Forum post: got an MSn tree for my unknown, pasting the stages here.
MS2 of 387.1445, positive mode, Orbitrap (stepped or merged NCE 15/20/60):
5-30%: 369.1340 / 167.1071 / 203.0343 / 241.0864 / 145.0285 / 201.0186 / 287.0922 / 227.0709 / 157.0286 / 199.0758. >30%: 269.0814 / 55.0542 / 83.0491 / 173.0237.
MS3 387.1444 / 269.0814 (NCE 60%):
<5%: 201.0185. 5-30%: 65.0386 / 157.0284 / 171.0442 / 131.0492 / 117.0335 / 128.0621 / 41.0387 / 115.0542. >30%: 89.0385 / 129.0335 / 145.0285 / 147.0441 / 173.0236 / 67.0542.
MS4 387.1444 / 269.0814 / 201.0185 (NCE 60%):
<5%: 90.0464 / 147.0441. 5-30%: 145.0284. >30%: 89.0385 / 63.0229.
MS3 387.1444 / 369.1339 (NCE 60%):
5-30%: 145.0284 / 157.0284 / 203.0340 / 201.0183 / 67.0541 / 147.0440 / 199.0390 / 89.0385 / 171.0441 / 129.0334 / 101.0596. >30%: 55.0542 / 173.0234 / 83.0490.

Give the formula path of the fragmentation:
C21H23O7+, minus C5H10O3 gives C16H13O4+, minus C5H8 gives C11H5O4+
C21H23O7+, minus H2O gives C21H21O6+
1. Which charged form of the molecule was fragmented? [M+H]+
2. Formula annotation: C21H22O7
3. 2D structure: c12ccoc1c(OCC(O)C(C)(C)OC(=O)C(C)=CC)c1oc(=O)ccc1c2
4. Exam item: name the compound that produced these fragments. [3-hydroxy-2-methyl-4-(7-oxofuro[3,2-g]chromen-9-yl)oxybutan-2-yl] (Z)-2-methylbut-2-enoate
